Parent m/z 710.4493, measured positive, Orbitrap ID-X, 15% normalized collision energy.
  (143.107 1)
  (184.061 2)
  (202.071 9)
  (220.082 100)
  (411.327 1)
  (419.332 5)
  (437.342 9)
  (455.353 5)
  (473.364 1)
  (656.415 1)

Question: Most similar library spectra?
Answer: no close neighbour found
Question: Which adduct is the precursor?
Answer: [M+H]+
Question: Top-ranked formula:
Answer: C38H63NO11
Question: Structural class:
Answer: Lipids and lipid-like molecules > Prenol lipids > Triterpenoids
Question: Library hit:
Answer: Fasciculic acid C
Question: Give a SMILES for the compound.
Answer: CC(O)(CC(=O)NCC(=O)O)CC(=O)OC1C(O)CC2(C)C3=C(CCC2C1(C)C)C1(C)CCC(C(CO)CCC(O)C(C)(C)O)C1(C)C(O)C3
Question: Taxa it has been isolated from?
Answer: Hypholoma fasciculare
